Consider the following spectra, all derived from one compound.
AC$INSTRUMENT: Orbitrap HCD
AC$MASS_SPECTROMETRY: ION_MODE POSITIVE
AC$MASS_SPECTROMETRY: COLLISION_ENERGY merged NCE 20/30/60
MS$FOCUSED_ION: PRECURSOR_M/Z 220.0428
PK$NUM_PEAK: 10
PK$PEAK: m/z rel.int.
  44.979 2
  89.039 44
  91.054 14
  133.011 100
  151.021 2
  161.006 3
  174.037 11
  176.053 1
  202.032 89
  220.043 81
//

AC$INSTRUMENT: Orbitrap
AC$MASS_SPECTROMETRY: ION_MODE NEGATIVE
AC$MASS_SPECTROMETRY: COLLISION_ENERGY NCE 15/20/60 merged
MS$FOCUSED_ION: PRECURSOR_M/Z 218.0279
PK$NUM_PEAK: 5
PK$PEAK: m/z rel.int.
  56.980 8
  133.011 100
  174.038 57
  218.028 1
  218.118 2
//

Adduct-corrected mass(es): 219.0355 from 220.0428 as [M+H]+, 219.0352 from 218.0279 as [M-H]-.
Q: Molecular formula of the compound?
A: C11H9NO2S
Q: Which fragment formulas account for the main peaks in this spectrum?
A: from the [M-H]- precursor, 174.038 C10H8NS-
Q: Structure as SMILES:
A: c1ccccc1-c1nc(C)sc1C(=O)O
